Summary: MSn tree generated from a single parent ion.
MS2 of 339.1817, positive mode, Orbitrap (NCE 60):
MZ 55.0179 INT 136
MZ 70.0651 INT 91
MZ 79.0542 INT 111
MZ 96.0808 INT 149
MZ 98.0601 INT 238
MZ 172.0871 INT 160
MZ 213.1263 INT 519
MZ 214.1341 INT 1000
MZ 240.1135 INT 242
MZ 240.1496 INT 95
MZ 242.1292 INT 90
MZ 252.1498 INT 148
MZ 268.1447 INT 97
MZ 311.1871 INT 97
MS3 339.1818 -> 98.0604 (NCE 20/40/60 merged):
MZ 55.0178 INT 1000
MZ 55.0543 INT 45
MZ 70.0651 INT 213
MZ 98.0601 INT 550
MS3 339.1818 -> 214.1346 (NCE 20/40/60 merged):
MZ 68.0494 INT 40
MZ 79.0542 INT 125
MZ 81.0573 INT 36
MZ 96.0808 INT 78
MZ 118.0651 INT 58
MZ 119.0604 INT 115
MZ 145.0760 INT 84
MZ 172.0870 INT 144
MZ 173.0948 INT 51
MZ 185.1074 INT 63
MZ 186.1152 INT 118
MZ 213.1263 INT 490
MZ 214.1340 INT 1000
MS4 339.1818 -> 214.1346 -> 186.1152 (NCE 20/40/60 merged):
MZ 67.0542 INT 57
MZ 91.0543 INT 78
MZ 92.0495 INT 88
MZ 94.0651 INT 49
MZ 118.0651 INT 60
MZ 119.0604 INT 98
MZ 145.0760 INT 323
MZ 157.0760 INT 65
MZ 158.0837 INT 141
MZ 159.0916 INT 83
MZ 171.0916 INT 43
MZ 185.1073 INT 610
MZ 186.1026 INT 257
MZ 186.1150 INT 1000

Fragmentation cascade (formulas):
C19H23N4O2+ -(C14H15N3O)-> C5H8NO+
C19H23N4O2+ -(C6H7NO2)-> C13H16N3+ -(CH2N)-> C12H14N2+
Question: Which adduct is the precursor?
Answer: [M+H]+
Question: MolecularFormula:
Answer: C19H22N4O2
Question: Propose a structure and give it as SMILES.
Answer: O=C1CCCC(C(=O)Nc2ccc(-c3ncc4n3CCCC4)cc2)N1
